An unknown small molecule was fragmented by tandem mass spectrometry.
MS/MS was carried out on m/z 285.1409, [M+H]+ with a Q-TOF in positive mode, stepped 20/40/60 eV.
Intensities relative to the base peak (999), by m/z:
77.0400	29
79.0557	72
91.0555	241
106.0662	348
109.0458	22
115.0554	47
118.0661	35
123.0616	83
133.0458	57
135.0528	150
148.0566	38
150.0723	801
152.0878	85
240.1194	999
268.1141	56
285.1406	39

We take [M+H]+, so the intact neutral weighs 285.1409 - 1.0073 = 284.1336 Da.
10 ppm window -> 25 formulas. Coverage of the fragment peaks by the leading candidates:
C14H18F2N2O2 0.0 ppm, 95%
C9H16N8O3 -3.2 ppm, 65%
C17H17FN2O +4.0 ppm, 95%
C7H15F3N8O +5.4 ppm, 83%
C14H21FN2OS -7.9 ppm, 66%
Fragment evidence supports C17H17FN2O and C14H18F2N2O2 equally; accepted formula C17H17FN2O at +4.0 ppm with RDBE 10.
Observed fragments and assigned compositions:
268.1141 C17H15FNO+, loss of ammonia (H3N)
240.1194 C16H15FN+, loss of formamide (or NH3 + CO) (CH3NO)
152.0878 C9H11FN+, loss of C8H7NO
150.0723 C9H9FN+, loss of C8H9NO
148.0566 C9H7FN+, loss of C8H11NO
133.0458 C9H6F+, loss of C8H12N2O
123.0616 C8H8F+, loss of C9H10N2O
Formula C17H17FN2O - structure NC(C(=O)N1CCc2c(F)cccc2C1)c1ccccc1.
